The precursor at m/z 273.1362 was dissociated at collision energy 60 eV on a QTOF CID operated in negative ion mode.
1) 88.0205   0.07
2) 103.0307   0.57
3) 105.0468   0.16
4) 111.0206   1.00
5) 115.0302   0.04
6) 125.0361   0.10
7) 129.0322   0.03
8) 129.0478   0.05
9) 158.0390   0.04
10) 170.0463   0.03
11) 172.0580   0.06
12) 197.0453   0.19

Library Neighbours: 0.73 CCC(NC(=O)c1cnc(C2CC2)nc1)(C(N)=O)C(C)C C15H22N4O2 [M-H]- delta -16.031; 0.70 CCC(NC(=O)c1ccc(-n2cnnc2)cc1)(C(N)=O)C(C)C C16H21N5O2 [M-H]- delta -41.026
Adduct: [M-H]-
Formula: C14H18N4O2
Fragments: 125.0361 C5H5N2O2-; 105.0468 C6H5N2-; 103.0307 C6H3N2-
Smiles: CCC(NC(=O)c1ccc(C#N)cn1)(C(N)=O)C(C)C
Name: 2-[(5-cyanopyridin-2-yl)formamido]-2-ethyl-3-methylbutanamide
